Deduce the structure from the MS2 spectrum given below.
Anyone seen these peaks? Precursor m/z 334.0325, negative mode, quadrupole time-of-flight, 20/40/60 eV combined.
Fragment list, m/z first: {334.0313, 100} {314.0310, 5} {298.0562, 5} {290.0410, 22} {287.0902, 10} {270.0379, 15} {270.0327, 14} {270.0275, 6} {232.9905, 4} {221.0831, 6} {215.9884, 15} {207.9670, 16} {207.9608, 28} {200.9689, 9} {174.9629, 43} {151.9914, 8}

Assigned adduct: [M-H]-. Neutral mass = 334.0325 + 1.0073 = 335.0398 Da.
Against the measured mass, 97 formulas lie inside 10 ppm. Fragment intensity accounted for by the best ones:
C10H10FN3O9 -1.0 ppm, 90%
C13H15ClFNO4S +1.0 ppm, 90%
C7H10F4N5O4P -2.6 ppm, 90%
Spectrum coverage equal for C13H15ClFNO4S and C10H10FN3O9. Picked C13H15ClFNO4S, +1.0 ppm, RDBE 6.
Breaking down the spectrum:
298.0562 C13H13FNO4S-, loss of hydrogen chloride (ClH)
290.0410 C12H14ClFNO2S-, loss of carbon dioxide (CO2)
270.0275 C11H9FNO4S-, loss of C2H5Cl
215.9884 C8H7ClNO2S-, loss of C5H7FO2
174.9629 C6H4ClO2S-, loss of C7H10FNO2
The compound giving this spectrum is 3-[1-(3-chloro-2-fluorobenzenesulfonyl)pyrrolidin-2-yl]propanoic acid, C13H15ClFNO4S, SMILES O=C(O)CCC1CCCN1S(=O)(=O)c1cccc(Cl)c1F.
